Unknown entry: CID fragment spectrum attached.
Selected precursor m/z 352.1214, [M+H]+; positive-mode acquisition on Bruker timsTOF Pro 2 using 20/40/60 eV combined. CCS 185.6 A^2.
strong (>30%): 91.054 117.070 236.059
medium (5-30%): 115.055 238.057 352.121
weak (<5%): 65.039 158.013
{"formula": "C20H18ClN3O", "smiles": "O=c1c(Cl)c(NC2CCc3ccccc32)cnn1Cc1ccccc1"}
